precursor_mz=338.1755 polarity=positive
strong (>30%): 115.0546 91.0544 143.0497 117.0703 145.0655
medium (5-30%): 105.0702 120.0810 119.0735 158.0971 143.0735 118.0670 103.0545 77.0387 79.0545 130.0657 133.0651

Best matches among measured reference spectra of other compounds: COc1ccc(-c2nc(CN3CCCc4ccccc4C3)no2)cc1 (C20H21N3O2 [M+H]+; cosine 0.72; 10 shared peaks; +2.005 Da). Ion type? [M+H]+. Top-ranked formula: C21H23NO3. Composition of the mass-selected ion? C21H24NO3+. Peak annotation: 143.0497 C10H7O+; 115.0546 C9H7+; 91.0544 C7H7+. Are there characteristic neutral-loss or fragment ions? 91.0544 = benzyl/tropylium. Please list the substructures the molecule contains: lactone, amide, benzene ring. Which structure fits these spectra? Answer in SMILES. C1c2ccccc2C(=O)OC1(C)C(=O)Nc1c(CC)cccc1CC. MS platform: Bruker timsTOF Pro 2. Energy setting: 60 eV. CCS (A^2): 175.9.
